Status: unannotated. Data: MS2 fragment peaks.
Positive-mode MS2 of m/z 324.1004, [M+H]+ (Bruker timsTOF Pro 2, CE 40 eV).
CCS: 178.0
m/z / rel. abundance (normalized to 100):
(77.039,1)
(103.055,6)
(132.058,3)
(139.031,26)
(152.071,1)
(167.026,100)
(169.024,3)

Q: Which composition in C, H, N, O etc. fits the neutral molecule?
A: C16H18ClNO4
Q: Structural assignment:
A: O=C(O)C1CCC(C(=O)NCc2cc(Cl)cc3c2OCC3)C1
Q: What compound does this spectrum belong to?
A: rac-(1R,3S)-3-{[(5-chloro-2,3-dihydro-1-benzofuran-7-yl)methyl]carbamoyl}cyclopentane-1-carboxylic acid
